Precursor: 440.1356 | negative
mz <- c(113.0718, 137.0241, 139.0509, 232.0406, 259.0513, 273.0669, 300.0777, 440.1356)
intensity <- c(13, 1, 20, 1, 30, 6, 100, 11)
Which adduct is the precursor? [M-H]-
From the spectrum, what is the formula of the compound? C19H22F3N5O2S
Assigned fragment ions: 139.0509 C6H7N2O2-, 113.0718 C5H9N2O-
What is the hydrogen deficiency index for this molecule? 10
Compound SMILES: Cc1nc(NC(=O)N2CCCC2C(N)=O)sc1-c1ccnc(C(C)(C)C(F)(F)F)c1
Putative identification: alpelisib
MS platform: Orbitrap ID-X
Which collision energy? 30% (normalized)
